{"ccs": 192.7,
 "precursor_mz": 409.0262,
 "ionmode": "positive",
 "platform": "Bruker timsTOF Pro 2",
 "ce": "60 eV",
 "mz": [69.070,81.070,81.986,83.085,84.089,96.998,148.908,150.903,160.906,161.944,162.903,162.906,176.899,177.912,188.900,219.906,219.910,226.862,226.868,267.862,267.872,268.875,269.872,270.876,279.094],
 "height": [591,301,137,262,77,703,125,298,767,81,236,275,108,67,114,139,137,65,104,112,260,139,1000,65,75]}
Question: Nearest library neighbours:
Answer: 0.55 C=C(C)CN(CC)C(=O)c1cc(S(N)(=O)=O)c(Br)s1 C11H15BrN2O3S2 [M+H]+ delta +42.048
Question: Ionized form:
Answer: [M+H]+
Question: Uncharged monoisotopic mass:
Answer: 408.0177
Question: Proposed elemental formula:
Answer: C14H21BrN2O3S2
Question: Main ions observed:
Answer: 160.906 C4H2BrS+; 81.070 C6H9+; 69.070 C5H9+
Question: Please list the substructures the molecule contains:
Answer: amide; sulfonamide; thiophene; aryl bromide; long alkyl chain
Question: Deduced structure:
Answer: NS(=O)(=O)c1cc(C(=O)NCC2CCCCCCC2)sc1Br
Question: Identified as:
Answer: 5-bromo-N-(cyclooctylmethyl)-4-sulfamoylthiophene-2-carboxamide
